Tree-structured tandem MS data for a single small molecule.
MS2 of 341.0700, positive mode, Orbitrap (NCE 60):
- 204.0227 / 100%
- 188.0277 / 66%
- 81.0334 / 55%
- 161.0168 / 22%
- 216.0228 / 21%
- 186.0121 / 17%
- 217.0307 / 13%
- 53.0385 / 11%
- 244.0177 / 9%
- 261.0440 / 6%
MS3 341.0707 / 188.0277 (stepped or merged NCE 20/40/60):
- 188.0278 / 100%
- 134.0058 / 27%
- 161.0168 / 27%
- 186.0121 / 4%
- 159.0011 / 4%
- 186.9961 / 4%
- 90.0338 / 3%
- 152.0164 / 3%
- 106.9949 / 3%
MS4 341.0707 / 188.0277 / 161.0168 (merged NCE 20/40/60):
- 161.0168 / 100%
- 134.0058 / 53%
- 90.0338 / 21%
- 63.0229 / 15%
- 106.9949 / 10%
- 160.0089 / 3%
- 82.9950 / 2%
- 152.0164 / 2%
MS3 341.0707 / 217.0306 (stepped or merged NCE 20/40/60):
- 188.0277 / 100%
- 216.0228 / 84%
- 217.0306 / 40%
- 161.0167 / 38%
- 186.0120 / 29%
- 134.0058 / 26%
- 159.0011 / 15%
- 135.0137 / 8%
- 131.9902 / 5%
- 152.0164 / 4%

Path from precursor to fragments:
C16H13N4O3S+, minus C7H7NO3 gives C9H6N3S+, minus CHN gives C8H5N2S+
ADDUCT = [M+H]+
FORMULA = C16H12N4O3S
SMILES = O=C(Cn1cnc2c(sc3ncccc32)c1=O)NCc1ccco1
